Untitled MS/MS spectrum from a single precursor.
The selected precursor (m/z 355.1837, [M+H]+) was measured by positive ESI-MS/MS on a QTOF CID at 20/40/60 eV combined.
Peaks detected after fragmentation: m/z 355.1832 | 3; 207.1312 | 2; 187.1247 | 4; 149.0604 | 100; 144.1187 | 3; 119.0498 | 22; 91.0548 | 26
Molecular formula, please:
C18H24F2N2O3
Give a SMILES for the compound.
FC1(F)CCC(C(C)NC(=O)NC(C)c2ccc3c(c2)OCO3)CC1
